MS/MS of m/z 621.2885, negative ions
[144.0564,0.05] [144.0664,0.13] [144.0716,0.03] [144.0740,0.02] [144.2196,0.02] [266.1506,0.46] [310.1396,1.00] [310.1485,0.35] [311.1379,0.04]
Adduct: [2M-H]-
Neutral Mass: 311.1481
Formula: C14H21N3O5
Rdbe: 6
Smiles: c1(C)nn(C)c(C)c1OCC(=O)N1CCOCC1CC(=O)O
Instrument: Bruker timsTOF Pro 2
Collision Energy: 40 eV
Ccs: 238.6
